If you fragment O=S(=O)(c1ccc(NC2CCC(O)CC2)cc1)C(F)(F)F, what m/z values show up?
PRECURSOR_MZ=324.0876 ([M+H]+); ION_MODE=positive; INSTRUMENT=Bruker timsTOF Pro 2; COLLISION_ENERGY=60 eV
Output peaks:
n	Mass	RA [%]	assignment
1	65.0388	2	C5H5+
2	66.0470	5	C5H6+
3	76.0308	6	C6H4+
4	77.0389	22	C6H5+
5	79.0545	87	C6H7+
6	81.0701	100	C6H9+
7	92.0498	2	C6H6N+
8	93.0577	50	C6H7N+
9	108.0440	13
10	140.0164	18	C6H6NOS+
Ion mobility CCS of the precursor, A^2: 174.7
